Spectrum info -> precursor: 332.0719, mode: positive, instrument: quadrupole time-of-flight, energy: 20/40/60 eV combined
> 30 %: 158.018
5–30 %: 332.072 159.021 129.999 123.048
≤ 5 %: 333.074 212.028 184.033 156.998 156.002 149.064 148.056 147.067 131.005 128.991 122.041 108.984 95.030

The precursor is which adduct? [M+H]+
Proposed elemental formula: C15H11ClFN5O
Name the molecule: 5-{[1-(3-chloro-4-fluorophenyl)-2-oxopyrrolidin-3-yl]amino}pyrazine-2-carbonitrile
What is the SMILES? N#Cc1cnc(NC2CCN(c3ccc(F)c(Cl)c3)C2=O)cn1
